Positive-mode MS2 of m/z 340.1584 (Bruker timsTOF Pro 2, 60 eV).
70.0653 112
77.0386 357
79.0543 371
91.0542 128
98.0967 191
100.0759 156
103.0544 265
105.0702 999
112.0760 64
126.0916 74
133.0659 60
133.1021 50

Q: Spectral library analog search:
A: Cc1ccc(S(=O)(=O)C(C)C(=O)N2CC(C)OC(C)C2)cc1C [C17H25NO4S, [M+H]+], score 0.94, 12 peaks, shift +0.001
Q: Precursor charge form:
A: [M+H]+
Q: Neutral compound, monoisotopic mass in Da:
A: 339.1504
Q: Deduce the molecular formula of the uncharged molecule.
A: C17H25NO4S
Q: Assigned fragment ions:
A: 105.0702 C8H9+, 103.0544 C8H7+, 98.0967 C6H12N+, 79.0543 C6H7+, 77.0386 C6H5+
Q: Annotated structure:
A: O1C(C)CN(C(=O)C(C)S(=O)(=O)c2ccc(C)cc2C)CC1C
